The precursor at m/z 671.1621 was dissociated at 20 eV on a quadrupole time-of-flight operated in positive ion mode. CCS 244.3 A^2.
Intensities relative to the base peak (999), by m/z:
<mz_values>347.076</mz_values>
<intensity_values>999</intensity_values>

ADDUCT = [2M+Na]+
NEUTRAL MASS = 324.0859
FORMULA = C16H12N4O4
FRAGMENTS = 347.076 C16H12N4NaO4+
